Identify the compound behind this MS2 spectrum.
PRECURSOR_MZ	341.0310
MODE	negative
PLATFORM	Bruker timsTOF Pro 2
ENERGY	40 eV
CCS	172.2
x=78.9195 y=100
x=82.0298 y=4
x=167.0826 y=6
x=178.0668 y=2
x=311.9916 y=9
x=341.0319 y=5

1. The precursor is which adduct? [M-H]-
2. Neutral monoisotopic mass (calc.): 342.0379
3. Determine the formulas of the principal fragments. 311.9916 C12H10BrFN2O2-; 167.0826 C8H11N2O2-; 82.0298 C4H4NO-; 78.9195 Br-
4. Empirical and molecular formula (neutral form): C14H16BrFN2O2
5. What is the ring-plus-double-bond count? 7
6. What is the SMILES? CCC(NC(=O)C1CCC(=O)N1)c1cc(F)cc(Br)c1
